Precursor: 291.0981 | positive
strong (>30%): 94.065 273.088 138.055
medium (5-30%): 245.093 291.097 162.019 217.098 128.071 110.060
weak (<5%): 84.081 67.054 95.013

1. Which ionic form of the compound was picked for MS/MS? [M+H]+
2. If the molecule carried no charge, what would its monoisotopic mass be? 290.0903
3. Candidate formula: C14H14N2O5
4. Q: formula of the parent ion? C14H15N2O5+
5. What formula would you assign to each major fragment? 273.088 C14H13N2O4+; 138.055 C7H8NO2+; 94.065 C6H8N+
6. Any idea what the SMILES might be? O=C(O)C1CCCN(C(=O)c2cc(-c3ccco3)on2)C1
7. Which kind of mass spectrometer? Bruker timsTOF Pro 2
8. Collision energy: 20 eV
9. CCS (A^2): 162.8
